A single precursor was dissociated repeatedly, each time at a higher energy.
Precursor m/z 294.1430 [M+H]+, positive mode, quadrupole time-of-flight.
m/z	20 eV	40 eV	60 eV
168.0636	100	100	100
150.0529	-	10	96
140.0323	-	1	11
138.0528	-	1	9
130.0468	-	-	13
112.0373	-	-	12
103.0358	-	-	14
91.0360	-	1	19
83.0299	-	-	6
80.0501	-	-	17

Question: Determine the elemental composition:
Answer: C12H18F3N3O2
Question: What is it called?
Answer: 1-[(3-tert-butyl-1,2,4-oxadiazol-5-yl)methyl]-3-(trifluoromethyl)pyrrolidin-3-ol
Question: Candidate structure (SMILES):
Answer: CC(C)(C)c1noc(CN2CCC(O)(C(F)(F)F)C2)n1
